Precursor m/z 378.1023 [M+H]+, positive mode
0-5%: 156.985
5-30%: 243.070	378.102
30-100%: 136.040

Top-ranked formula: C18H17ClFN3O3
Peak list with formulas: 243.070 C11H13ClFN2O+, 136.040 C7H6NO2+
Which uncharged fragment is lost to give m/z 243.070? C7H5NO2
Top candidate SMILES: Cc1cc(=O)[nH]cc1C(=O)N1CCN(C(=O)c2ccc(Cl)cc2F)CC1
Can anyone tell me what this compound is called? 5-[4-(4-chloro-2-fluorobenzoyl)piperazine-1-carbonyl]-4-methyl-1,2-dihydropyridin-2-one
Instrument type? Bruker timsTOF Pro 2
Which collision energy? 20 eV
CCS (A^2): 188.8
